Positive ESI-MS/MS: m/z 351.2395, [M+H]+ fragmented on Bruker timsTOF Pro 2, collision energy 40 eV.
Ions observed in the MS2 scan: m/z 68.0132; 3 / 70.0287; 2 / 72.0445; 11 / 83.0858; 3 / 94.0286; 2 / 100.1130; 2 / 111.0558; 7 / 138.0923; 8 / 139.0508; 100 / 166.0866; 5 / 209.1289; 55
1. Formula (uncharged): C18H30N4O3
2. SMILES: CCC(CC)c1cc(C(=O)NCCNC(=O)NC2CCCCC2)on1
